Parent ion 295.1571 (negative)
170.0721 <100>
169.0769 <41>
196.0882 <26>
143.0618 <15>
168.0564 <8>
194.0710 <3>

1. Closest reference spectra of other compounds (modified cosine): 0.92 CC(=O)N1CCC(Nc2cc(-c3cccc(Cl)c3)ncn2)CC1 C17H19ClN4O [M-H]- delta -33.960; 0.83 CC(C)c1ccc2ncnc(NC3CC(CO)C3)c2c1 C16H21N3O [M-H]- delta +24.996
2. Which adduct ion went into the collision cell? [M-H]-
3. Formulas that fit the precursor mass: C17H20N4O (+2.2 ppm), C16H25ClN2O (-3.9 ppm), C13H28O5S (-4.6 ppm), C10H17FN10 (+7.5 ppm), C11H25ClN4O3 (+9.7 ppm); 20 CHNOPSFCl formulas within 10 ppm
4. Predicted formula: C17H20N4O
5. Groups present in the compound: amide, benzene ring, piperidine, pyrimidine
6. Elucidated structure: CC(=O)N1CCC(Nc2cc(-c3ccccc3)ncn2)CC1
7. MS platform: Bruker timsTOF Pro 2
8. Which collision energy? 60 eV
9. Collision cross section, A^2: 178.4
